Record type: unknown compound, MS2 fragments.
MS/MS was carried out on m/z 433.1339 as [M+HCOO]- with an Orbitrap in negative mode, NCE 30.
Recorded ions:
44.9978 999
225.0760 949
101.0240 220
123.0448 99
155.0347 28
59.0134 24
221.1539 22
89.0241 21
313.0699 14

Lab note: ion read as [M+HCOO]-, so M = 433.1339 - 44.9982 = 388.1357 Da.
We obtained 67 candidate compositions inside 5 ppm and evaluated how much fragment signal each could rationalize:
C18H25FO6S +0.3 ppm, 99%
C16H19F3N4O4 -0.4 ppm, 99%
C14H24N6O3S2 +1.5 ppm, 99%
C19H18F2N4O3 +2.6 ppm, 99%
C17H24O10 -3.2 ppm, 99%
Tie-break: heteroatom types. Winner C17H24O10 (-3.2 ppm, RDBE 6); runner-up C18H25FO6S needs more element kinds.
Top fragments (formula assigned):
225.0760 C11H13O5-, loss of C7H12O7
123.0448 C7H7O2-, loss of C11H18O10
101.0240 C4H5O3-, loss of C14H20O9
44.9978 CHO2-, loss of C17H24O10
Portions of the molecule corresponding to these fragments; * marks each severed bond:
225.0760 *OC1OC=C(C(=O)OC)C2CC(=O)C(C)C12
101.0240 *OC=C(*)C(=O)OC
Name: 7-Ketologanin; Formula: C17H24O10; SMILES: CC1C(=O)CC2C(C(=O)OC)=COC(OC3OC(CO)C(O)C(O)C3O)C12
Alternative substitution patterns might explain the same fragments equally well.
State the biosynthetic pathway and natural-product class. Terpenoids / Monoterpenoids
It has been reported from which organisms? Lonicera caerulea, Lonicera tatarica
